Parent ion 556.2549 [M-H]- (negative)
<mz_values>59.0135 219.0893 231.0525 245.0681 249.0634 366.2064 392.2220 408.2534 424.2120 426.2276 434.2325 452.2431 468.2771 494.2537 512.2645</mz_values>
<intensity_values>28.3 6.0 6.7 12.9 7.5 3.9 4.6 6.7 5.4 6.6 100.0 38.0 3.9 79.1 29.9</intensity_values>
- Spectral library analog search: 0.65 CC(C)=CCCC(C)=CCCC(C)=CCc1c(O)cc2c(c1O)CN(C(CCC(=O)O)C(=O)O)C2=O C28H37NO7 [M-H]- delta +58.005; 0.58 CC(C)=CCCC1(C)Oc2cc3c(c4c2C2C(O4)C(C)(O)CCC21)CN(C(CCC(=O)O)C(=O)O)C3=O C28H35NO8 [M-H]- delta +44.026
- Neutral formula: C30H39NO9
- Are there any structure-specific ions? 59.0135 = acetate or sugar cross-ring ion
- Hydrogen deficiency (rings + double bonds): 12
- Compound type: Organic acids and derivatives > Carboxylic acids and derivatives > Amino acids, peptides, and analogues
- What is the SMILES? CC(=O)OC1CCC2(C)C(CCC(C)C23Cc2c(O)cc4c(c2O3)CN(C(CCC(=O)O)C(=O)O)C4=O)C1(C)C
- MS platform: Orbitrap ID-X
- Energy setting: NCE 45
